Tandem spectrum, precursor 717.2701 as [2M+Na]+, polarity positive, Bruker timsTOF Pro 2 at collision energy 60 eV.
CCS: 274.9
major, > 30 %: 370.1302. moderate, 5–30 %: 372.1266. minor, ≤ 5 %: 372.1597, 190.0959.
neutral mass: 347.1401
formula: C18H22ClN3O2
name: N-(8-chloro-2,3,4,5-tetrahydro-1-benzoxepin-5-yl)-1-methyl-5-(propan-2-yl)-1H-pyrazole-3-carboxamide
smiles: CC(C)c1cc(C(=O)NC2CCCOc3cc(Cl)ccc32)nn1C
